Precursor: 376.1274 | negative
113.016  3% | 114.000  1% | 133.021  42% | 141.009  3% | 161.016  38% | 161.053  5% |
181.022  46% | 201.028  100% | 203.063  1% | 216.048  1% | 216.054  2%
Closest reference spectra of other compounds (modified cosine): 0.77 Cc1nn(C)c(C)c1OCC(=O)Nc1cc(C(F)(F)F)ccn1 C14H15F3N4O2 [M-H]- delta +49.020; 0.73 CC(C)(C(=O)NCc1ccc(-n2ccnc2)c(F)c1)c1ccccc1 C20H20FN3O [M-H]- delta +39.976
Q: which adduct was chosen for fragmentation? [M-H]-
Q: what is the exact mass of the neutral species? 377.1351
Formula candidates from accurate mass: C19H18F3N3O2 (-1.2 ppm), C16H25ClFN3O2S (+1.8 ppm), C22H17F2N3O (+1.9 ppm), C17H23F3NO3P (-5.5 ppm), C15H23NO10 (+6.6 ppm); 100 CHNOPSFCl formulas within 10 ppm
Determine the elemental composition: C19H18F3N3O2
Main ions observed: 201.028 C8H4F3N2O-, 181.022 C8H3F2N2O-
What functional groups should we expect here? amide, lactam, aniline nitrogen, benzene ring, trifluoromethyl
Suggested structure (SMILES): CC(=O)Nc1ccc(NC2CCN(c3ccccc3)C2=O)c(C(F)(F)F)c1
Which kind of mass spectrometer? Bruker timsTOF Pro 2
Energy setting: 60 eV
Collision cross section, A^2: 190.5
